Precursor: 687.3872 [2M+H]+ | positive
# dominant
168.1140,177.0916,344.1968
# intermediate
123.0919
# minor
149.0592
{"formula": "C19H25N3O3", "fragments": "344.1968 C19H26N3O3+; 177.0916 C11H13O2+; 168.1140 C8H14N3O+; 123.0919 C7H11N2+", "smiles": "CC(C)(NC(=O)C(C)c1c(C)n[nH]c1C)c1ccc2c(c1)OCCO2", "name": "N-[2-(2,3-dihydro-1,4-benzodioxin-6-yl)propan-2-yl]-2-(3,5-dimethyl-1H-pyrazol-4-yl)propanamide", "instrument": "Bruker timsTOF Pro 2", "collision_energy": "60 eV", "ccs": "257.2"}
